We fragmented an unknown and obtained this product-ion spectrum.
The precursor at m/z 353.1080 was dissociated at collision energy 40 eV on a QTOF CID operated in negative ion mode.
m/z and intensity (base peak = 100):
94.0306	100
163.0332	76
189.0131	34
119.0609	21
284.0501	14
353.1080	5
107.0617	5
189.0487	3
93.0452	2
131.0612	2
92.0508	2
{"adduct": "[M-H]-", "neutral_mass": "354.1150", "precursor_ion": "C18H17N4O2S-", "fragments": "189.0131 C9H5N2OS-; 163.0332 C8H7N2S-; 119.0609 C7H7N2-; 107.0617 C6H7N2-", "formula": "C18H18N4O2S", "rdbe": "12", "groups": "amide; benzene ring; pyridine; morpholine; thiazole", "smiles": "Cc1nc2ccc(NC(=O)c3cccnc3N3CCOCC3)cc2s1"}
